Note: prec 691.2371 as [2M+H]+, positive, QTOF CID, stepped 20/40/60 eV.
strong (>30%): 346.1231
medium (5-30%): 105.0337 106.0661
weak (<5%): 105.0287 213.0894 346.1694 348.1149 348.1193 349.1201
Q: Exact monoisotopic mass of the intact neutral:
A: 345.1147
Q: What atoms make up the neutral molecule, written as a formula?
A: C17H19N3O3S
Q: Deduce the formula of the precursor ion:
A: C34H39N6O6S2+
Q: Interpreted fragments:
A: 106.0661 C7H8N+; 105.0337 C7H5O+
Q: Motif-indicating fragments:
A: 105.0337 = benzoyl
Q: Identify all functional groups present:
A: amide; sulfonamide; benzene ring; pyridine
Q: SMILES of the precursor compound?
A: Cc1ccc(CNS(=O)(=O)C2CN(C(=O)c3ccccc3)C2)cn1
